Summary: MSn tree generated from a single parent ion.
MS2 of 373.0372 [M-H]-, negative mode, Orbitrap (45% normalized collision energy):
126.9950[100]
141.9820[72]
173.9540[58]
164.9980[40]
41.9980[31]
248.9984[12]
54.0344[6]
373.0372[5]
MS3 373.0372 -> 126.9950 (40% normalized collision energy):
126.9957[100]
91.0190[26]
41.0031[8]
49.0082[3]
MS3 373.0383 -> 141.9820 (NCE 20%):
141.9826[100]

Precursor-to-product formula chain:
C13H14ClN4O5S- -(C7H10N4O4S)-> C6H4ClO-
What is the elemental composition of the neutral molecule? C13H15ClN4O5S. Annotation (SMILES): COCCOc1ccc(Cl)cc1S(=O)(=O)NC(=O)c1cnnn1C.
